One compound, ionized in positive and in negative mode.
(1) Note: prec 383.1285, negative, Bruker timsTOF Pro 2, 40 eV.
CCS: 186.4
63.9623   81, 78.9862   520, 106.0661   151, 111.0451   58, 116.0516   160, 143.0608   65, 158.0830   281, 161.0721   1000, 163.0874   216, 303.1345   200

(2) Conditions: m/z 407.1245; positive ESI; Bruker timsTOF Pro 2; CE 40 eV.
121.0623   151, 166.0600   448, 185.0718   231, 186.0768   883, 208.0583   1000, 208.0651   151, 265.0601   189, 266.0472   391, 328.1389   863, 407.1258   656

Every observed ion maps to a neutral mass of 384.1358 from 383.1285 as [M-H]-, 384.1353 from 407.1245 as [M+Na]+.
Question: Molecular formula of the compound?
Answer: C17H24N2O6S
Question: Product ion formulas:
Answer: from the [M-H]- precursor, 303.1345 C16H19N2O4-; 163.0874 C9H11N2O-; 161.0721 C9H9N2O-; 158.0830 C7H12NO3-; 78.9862 CH3O2S-
Question: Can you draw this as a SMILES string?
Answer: O=C(O)CC1(NC(=O)CN(c2ccccc2C)S(C)(=O)=O)CCOCC1
